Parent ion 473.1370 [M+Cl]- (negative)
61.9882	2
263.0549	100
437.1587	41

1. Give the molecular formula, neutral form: C25H26O7
2. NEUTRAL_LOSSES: ClH (hydrogen chloride) to 437.1587
3. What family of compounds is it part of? Fatty Acyls / Fatty acid esters
4. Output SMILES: C1(Cc2ccc(O)c(CC=C(C)C)c2)(C(=O)OC)OC(=O)C(OC)=C1c1ccc(O)cc1
5. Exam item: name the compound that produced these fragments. 2-O-methylbutyrolactone I
6. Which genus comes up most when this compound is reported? Aspergillus
7. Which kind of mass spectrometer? Orbitrap ID-X
8. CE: NCE 15%
